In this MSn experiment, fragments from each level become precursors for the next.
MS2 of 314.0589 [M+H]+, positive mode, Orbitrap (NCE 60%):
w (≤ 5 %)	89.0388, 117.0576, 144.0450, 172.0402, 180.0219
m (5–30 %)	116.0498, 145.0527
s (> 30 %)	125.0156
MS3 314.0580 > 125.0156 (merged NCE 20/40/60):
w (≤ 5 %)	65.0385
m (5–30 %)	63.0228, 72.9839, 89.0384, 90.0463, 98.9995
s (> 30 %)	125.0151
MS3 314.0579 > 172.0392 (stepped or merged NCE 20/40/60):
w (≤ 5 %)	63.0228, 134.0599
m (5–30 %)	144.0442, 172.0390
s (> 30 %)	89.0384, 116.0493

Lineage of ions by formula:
C17H13ClNO3+ -(C10H7NO3)-> C7H6Cl+
C17H13ClNO3+ -(C7H7ClO)-> C10H6NO2+
FORMULA	C17H12ClNO3
SMILES	O=C(OCc1ccc(Cl)cc1)c1cc(=O)[nH]c2ccccc12
